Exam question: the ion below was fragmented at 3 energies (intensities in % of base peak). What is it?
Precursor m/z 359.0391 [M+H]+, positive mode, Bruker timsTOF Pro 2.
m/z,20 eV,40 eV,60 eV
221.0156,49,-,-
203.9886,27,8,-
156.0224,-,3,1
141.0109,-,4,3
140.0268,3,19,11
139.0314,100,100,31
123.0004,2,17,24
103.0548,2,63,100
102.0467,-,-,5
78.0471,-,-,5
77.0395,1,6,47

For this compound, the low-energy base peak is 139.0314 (C8H8Cl+) and the high-energy base peak is 103.0548 (C8H7+).
1. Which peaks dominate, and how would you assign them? 203.9886 C7H7ClNO2S+; 140.0268 C7H7ClN+; 139.0314 C8H8Cl+; 103.0548 C8H7+; 77.0395 C6H5+
2. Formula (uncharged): C15H16Cl2N2O2S
3. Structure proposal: CC(NCc1ccc(S(N)(=O)=O)c(Cl)c1)c1cccc(Cl)c1
